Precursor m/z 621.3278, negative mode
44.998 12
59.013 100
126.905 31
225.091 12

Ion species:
[M+HCOO]-
Exact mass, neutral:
576.3298
Formulas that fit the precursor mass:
C32H48O9 (-0.4 ppm), C28H45ClN8O3 (-1.2 ppm), C27H42F2N10S (+2.3 ppm), C26H44N10O3S (-3.9 ppm); 139 CHNOPSFCl formulas within 5 ppm
What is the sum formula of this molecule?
C32H48O9
Fragmentation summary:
59.013 C2H3O2-, 44.998 CHO2-
Structural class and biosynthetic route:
Terpenoids > Steroids
Propose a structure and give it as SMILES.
COC1CC(OC2CCC3(C)C(CCC4C3CCC3(C)C(C5=CC(=O)OC5)C(OC(C)=O)CC43O)C2)OC(C)C1O
What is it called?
Oleandrin
Most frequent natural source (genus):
Nerium
MS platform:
Orbitrap ID-X
CE:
60% (normalized)
